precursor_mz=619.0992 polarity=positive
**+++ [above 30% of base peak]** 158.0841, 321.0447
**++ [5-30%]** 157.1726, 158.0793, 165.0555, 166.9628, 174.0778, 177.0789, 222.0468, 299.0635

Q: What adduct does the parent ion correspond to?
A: [2M+Na]+
Q: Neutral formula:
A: C11H14N4O2S2
Q: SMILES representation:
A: CC1CCCc2nc(S(=O)(=O)Nc3nccs3)cn21
Q: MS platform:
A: Bruker timsTOF Pro 2
Q: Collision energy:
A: 60 eV
Q: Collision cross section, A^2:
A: 283.1
